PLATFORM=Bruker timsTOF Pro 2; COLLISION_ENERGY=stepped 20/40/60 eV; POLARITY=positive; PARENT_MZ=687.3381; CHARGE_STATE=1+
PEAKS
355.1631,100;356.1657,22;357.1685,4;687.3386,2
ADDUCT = [2M+Na]+
FORMULA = C18H24N2O4
PRECURSOR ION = C36H48N4NaO8+
FRAGMENTS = 355.1631 C18H24N2NaO4+
